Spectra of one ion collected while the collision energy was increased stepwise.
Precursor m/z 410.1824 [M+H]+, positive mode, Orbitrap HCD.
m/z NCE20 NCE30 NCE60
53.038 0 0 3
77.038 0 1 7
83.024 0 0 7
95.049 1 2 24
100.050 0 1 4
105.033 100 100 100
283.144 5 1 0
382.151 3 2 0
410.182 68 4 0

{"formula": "C21H23N5O4", "smiles": "CCOc1cc(Nc2nc(=O)[nH]nc2C)c(OCC)cc1NC(=O)c1ccccc1"}
